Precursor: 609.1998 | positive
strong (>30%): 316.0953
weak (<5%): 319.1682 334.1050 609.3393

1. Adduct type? [2M+Na]+
2. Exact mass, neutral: 293.1052
3. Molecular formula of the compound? C18H15NO3
4. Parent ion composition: C36H30N2NaO6+
5. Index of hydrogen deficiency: 12
6. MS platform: Bruker timsTOF Pro 2
7. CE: 20 eV
8. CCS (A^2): 292.3
